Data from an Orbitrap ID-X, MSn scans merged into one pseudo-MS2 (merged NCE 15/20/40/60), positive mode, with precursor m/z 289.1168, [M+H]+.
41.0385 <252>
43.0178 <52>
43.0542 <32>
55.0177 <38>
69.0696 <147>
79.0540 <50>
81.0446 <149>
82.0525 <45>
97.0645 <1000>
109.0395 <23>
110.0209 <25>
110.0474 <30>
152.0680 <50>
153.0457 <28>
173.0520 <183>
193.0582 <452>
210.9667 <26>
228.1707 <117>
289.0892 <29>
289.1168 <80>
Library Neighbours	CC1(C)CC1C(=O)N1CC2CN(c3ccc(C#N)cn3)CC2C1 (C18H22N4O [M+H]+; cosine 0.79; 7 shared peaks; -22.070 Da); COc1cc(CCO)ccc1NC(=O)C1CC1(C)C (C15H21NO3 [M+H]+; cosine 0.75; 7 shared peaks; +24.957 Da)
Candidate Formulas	C9H17N6O3P (-1.6 ppm), C8H21FN4O2S2 (+1.8 ppm), C11H20F3O3P (-2.4 ppm), C9H21ClN2O6 (+2.5 ppm), C13H15F3N2O2 (+3.3 ppm); 17 CHNOPSFCl formulas within 5 ppm
Formula	C13H15F3N2O2
Precursor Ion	C13H16F3N2O2+
Rdbe	6
Smiles	CC1(C)CC1C(=O)Nc1cccn(CC(F)(F)F)c1=O
